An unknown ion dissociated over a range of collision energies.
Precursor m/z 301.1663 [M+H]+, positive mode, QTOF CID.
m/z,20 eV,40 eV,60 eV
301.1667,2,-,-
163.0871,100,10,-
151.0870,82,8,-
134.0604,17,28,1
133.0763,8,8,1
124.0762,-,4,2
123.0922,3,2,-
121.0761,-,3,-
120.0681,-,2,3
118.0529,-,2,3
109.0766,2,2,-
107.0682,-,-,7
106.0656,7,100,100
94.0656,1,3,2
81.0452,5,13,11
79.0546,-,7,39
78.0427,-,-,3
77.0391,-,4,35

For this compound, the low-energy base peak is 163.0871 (C9H11N2O+) and the high-energy base peak is 106.0656 (C7H8N+).
Question: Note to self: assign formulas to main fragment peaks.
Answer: 163.0871 C9H11N2O+, 151.0870 C8H11N2O+, 134.0604 C8H8NO+, 106.0656 C7H8N+, 81.0452 C4H5N2+, 77.0391 C6H5+
Question: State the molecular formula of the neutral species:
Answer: C16H20N4O2
Question: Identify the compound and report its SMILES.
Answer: Cc1ccc(C(=O)NCC2CCOC2c2cn[nH]c2)nc1C
